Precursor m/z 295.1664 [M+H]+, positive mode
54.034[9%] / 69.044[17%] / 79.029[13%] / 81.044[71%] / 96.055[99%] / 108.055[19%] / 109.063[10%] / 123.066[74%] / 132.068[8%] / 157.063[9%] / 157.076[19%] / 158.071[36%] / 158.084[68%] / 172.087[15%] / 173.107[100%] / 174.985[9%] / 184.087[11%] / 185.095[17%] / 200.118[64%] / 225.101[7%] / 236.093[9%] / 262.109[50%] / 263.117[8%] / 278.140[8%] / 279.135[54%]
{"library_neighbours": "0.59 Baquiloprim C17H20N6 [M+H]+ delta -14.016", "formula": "C16H18N6", "smiles": "CC(C)c1ccc2ncnc(NCc3nccc(N)n3)c2c1", "instrument": "Orbitrap ID-X", "collision_energy": "NCE 60"}
